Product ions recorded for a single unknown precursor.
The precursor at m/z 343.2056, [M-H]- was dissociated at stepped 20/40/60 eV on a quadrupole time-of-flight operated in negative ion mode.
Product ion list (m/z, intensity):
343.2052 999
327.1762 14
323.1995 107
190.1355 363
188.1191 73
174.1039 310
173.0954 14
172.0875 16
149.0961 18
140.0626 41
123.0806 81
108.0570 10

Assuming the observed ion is [M-H]-, M is 343.2056 + 1.0073 = 344.2129 Da.
Of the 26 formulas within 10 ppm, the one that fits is C18H25FN6 (+1.2 ppm, RDBE 9).
Main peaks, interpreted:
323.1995 C18H23N6-, loss of hydrogen fluoride (FH)
190.1355 C11H16N3-, loss of C7H8FN3
188.1191 C11H14N3-, loss of C7H10FN3
174.1039 C10H12N3-, loss of C8H12FN3
140.0626 C6H7FN3-, loss of C12H17N3
Rough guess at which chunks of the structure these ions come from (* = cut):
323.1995 *c1c(CC)ncnc1N1CC(c2nc(C(C)C)n[nH]2)C(C2CC2)C1
174.1039 *C(c1nc(C(C)C)n[nH]1)C(*)C1CC1
140.0626 *N(*)c1ncnc(CC)c1F
Formula C18H25FN6 - structure CCc1ncnc(N2CC(c3nc(C(C)C)n[nH]3)C(C3CC3)C2)c1F.
